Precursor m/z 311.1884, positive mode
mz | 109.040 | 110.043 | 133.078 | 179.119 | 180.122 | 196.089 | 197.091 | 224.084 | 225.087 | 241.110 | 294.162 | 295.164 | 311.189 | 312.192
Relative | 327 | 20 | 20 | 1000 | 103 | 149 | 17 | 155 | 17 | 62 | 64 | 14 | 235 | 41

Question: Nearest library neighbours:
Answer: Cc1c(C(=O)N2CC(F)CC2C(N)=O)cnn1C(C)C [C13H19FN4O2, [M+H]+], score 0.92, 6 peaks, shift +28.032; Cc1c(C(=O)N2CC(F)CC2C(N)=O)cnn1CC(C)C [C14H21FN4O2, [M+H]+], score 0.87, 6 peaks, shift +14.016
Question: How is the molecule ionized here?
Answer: [M+H]+
Question: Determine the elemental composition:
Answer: C15H23FN4O2
Question: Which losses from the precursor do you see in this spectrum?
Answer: H3N (ammonia) to 294.162
Question: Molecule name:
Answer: (2S,4R)-4-fluoro-1-[5-methyl-1-(pentan-3-yl)-1H-pyrazole-4-carbonyl]pyrrolidine-2-carboxamide
Question: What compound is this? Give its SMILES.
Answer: C(C)C(CC)n1ncc(C(=O)N2CC(F)CC2C(N)=O)c1C
Question: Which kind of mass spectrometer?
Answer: Bruker timsTOF Pro 2
Question: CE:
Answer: 20 eV
Question: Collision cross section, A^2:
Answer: 174.0
